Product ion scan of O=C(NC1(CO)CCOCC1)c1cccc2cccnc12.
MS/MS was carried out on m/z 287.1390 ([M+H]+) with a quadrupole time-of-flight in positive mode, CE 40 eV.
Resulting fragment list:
{128.0500, 24%} = C9H6N+; {155.0609, 19%} = C10H7N2+; {156.0451, 100%} = C10H6NO+
